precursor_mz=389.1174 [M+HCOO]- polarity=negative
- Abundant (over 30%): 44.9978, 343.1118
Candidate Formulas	C18H20N2O3S (-0.8 ppm), C21H16F4 (+1.1 ppm), C12H23Cl2FN4O2 (+2.9 ppm), C10H19ClF2N6O3 (+4.9 ppm); 40 CHNOPSFCl formulas within 5 ppm
Formula	C18H20N2O3S
Smiles	COc1ccc(N2CC(CNC(=O)Cc3cccs3)CC2=O)cc1
Instrument	Orbitrap ID-X
Collision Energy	NCE 15%
